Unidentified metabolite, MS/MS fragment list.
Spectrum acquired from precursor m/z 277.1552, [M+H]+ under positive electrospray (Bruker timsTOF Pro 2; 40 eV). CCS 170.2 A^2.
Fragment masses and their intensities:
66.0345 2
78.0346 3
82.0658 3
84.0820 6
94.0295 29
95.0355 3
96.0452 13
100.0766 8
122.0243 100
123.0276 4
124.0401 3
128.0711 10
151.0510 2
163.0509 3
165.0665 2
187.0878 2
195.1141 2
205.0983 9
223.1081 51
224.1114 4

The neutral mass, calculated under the [M+H]+ assumption, is 277.1552 - 1.0073 = 276.1479 Da.
Of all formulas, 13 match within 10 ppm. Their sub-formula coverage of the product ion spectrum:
C15H20N2O3 +1.9 ppm, 93%
C10H21ClN6O +5.0 ppm, 77%
C9H21N6O2P +5.7 ppm, 53%
C8H17FN8O2 +7.5 ppm, 53%
C15H20N2O3 accounts for the largest share of fragment intensity and is selected (+1.9 ppm, RDBE 7).
Peak-by-peak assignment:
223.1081 C11H15N2O3+, loss of C4H6
205.0983 C11H13N2O2+, loss of C4H8O
128.0711 C6H10NO2+, loss of C9H11NO
124.0401 C6H6NO2+, loss of C9H15NO
122.0243 C6H4NO2+, loss of C9H17NO
100.0766 C5H10NO+, loss of C10H11NO2
96.0452 C5H6NO+, loss of C10H15NO2
94.0295 C5H4NO+, loss of C10H17NO2
84.0820 C5H10N+, loss of C10H11NO3
These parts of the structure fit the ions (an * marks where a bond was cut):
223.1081 *Oc1cc(C(=O)N2CCC(CO)C2)ccn1
205.0983 *c1cc(C(=O)N2CCC(CO)C2)ccn1
128.0711 *C(=O)N1CCC(CO)C1
124.0401 *Oc1cc(C(*)=O)ccn1
So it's O=C(c1ccnc(OC2CCC2)c1)N1CCC(CO)C1, which fits C15H20N2O3.
